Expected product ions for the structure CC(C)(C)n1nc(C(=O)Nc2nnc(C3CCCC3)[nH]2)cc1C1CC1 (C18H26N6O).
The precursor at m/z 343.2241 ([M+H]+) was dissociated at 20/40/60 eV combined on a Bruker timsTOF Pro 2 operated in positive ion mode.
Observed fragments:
(77.0389 18.9)  (135.0558 100.0)  (153.1141 44.0)  (179.0928 3.1)  (191.1185 9.0)  (269.1514 9.5)
(287.1621 68.6)  (343.2248 59.4)
